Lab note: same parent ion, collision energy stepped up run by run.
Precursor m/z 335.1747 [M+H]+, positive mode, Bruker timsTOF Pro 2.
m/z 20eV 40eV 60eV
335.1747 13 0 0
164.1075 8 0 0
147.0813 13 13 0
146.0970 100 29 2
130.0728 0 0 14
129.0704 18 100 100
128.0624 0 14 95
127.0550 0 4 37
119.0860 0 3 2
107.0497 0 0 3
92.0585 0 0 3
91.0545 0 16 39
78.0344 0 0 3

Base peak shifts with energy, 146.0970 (C10H12N+) first, then 129.0704 (C10H9+) at the top of the ramp.
Q: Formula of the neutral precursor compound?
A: C21H22N2O2
Q: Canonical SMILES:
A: CC(NC(=O)NC1C2Cc3ccccc3C21)C1COc2ccccc21
